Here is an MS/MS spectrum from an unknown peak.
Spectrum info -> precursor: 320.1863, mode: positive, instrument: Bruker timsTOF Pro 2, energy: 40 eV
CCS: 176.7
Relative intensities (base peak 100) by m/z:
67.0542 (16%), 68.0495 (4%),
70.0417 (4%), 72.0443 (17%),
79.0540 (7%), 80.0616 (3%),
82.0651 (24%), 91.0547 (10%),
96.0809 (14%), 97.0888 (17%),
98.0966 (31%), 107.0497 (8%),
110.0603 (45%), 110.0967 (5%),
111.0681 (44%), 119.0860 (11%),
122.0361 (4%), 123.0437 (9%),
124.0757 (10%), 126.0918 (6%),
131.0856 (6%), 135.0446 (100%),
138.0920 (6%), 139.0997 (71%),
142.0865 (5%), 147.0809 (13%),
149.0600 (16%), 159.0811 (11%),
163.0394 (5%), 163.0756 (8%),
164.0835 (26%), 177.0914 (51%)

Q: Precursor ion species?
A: [M+H]+
Q: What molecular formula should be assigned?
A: C18H25NO4
Q: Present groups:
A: amide, alcohol, benzene ring
Q: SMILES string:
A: c1cc2c(c(OCC(=O)N(C)CC3(CO)CC3)c1)OC(C)(C)C2
